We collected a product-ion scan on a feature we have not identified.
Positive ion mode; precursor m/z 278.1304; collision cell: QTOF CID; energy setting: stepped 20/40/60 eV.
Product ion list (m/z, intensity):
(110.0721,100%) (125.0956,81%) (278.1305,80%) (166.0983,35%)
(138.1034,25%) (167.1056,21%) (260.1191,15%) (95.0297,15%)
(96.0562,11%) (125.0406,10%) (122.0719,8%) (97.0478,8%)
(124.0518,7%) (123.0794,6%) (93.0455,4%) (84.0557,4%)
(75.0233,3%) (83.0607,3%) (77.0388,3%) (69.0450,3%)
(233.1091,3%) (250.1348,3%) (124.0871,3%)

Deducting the [M+H]+ adduct from the precursor gives 278.1304 - 1.0073 = 277.1231 Da.
formula_candidates=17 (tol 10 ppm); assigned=C14H16FN3O2; error=+1.7 ppm; rdbe=8
So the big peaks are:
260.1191 C14H15FN3O+, loss of water (H2O)
250.1348 C13H17FN3O+, loss of carbon monoxide (CO)
125.0406 C7H6FO+, loss of C7H11N3O
96.0562 C4H6N3+, loss of C10H11FO2
95.0297 C6H4F+, loss of C8H13N3O2
84.0557 C3H6N3+, loss of C11H11FO2
77.0388 C6H5+, loss of C8H12FN3O2; phenyl
75.0233 C6H3+, loss of C8H14FN3O2
69.0450 C3H5N2+, loss of C11H12FNO2
Substructures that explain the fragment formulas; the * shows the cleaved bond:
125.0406 *COc1ccc(F)cc1
95.0297 *c1ccc(F)cc1
84.0557 *Nc1cc(*)n[nH]1
77.0388 *c1ccc(*)cc1
Taken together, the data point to CC(C)c1cc(NC(=O)COc2ccc(F)cc2)[nH]n1 (C14H16FN3O2).
